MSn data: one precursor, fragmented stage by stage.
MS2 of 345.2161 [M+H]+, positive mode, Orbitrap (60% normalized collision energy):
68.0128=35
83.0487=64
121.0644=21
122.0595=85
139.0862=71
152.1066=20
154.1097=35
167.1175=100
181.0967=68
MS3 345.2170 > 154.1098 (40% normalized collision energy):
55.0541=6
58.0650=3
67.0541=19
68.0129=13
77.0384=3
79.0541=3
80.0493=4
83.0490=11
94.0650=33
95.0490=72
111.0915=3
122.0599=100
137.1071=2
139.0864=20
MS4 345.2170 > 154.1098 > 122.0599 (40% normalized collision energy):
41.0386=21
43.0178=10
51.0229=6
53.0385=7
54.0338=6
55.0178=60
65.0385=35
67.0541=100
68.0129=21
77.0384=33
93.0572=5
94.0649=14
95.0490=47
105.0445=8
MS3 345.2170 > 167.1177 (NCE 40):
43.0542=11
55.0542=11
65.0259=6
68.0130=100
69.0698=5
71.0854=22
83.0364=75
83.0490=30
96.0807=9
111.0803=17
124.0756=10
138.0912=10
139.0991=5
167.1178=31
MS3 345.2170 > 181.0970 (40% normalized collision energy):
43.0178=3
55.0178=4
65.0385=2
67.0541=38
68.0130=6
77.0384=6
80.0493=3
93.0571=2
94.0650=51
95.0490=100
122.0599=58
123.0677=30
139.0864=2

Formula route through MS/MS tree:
C20H29N2O3+ -(C12H15O2)-> C8H14N2O+ -(CH6N)-> C7H8NO+
C20H29N2O3+ -(C11H14O2)-> C9H15N2O+
C20H29N2O3+ -(C11H16O)-> C9H13N2O2+
{"formula": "C20H28N2O3", "smiles": "Cc1ccc(C(C)C)c(OCC(=O)NN=C2CC(=O)CC(C)(C)C2)c1"}
